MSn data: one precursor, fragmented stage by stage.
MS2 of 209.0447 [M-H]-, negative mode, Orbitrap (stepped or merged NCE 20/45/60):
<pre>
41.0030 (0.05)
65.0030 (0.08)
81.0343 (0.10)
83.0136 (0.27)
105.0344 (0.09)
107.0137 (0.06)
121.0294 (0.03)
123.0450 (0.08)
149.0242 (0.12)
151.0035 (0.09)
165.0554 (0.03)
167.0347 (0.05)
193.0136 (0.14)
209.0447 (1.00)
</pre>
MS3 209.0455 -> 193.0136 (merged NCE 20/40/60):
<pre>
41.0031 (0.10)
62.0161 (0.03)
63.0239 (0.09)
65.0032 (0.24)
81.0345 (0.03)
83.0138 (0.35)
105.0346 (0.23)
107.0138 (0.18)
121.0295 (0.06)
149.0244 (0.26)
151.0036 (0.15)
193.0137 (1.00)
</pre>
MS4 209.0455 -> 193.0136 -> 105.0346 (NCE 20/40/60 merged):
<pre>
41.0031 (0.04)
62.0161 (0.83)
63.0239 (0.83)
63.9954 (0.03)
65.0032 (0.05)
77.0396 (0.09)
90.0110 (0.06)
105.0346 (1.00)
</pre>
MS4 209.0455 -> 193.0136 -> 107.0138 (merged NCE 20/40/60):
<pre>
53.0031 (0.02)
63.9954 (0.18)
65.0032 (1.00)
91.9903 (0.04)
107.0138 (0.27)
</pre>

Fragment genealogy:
C10H9O5- -(CH4)-> C9H5O5- -(C2O4)-> C7H5O-
C10H9O5- -(CH4)-> C9H5O5- -(C3H2O3)-> C6H3O2-
FORMULA: C10H10O5
CLASS: Carbonyl compounds
NP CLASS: Polyketides; Phloroglucinols
SMILES: CC(=O)c1c(O)cc(O)c(C(C)=O)c1O
NAME: 2,4-Diacetylphloroglucinol
MAIN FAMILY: Pseudomonadaceae
